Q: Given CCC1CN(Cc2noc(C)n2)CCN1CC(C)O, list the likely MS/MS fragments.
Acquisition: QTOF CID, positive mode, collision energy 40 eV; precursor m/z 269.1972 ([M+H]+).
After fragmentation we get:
dominant (> 30 %): 111.0920 [C6H11N2+] 156.1262 [C8H16N2O+]. intermediate (5–30 %): 100.0760 [C5H10NO+] 185.1653 [C10H21N2O+] 86.0966 [C5H12N+] 126.1153 [C7H14N2+] 84.0812 [C5H10N+] 82.0653 [C5H8N+] 112.1124 [C7H14N+] 70.0652 [C4H8N+] 102.0916 [C5H12NO+] 98.0967 [C6H12N+] 125.1079 [C7H13N2+] 128.1073 [C7H14NO+] 110.0971 [C7H12N+] 127.1228 [C7H15N2+] 97.0768 [C5H9N2+] 142.1233 [C8H16NO+]. minor (≤ 5 %): 72.0808 [C4H10N+] 83.0604.
CCS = 164.6
